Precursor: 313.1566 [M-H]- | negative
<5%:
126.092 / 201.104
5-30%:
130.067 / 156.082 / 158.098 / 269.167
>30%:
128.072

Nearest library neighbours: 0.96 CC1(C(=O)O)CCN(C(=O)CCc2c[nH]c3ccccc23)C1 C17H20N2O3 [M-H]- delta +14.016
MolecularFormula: C18H22N2O3
What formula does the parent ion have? C18H21N2O3-
Structural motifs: carboxylic acid, amide, benzene ring, indole, pyrrolidine
SMILES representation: Cc1cccc2c(CCC(=O)N3CCC(C)(C(=O)O)C3)c[nH]c12
Instrument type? Bruker timsTOF Pro 2
Collision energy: 40 eV
Collision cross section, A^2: 169.0
